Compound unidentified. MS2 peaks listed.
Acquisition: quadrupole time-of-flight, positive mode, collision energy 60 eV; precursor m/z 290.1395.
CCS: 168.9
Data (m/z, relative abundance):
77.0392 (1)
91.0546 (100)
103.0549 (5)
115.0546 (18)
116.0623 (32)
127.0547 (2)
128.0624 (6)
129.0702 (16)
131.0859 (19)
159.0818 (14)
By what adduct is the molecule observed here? [M+H]+
What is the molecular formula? C16H19NO4
Give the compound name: 4-(5,6,7,8-tetrahydronaphthalene-2-carbonyl)morpholine-3-carboxylic acid
Structure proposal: O=C(O)C1COCCN1C(=O)c1ccc2c(c1)CCCC2
